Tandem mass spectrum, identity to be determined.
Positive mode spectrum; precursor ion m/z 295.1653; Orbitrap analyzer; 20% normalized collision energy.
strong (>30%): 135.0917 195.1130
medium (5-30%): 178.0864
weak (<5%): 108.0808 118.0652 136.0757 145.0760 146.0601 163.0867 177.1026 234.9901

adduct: [M+H]+
formula: C15H22N2O4
groups: ester; methoxy; aniline nitrogen; carbamate; benzene ring
smiles: COC(=O)C(Cc1cccc(N)c1)NC(=O)OC(C)(C)C
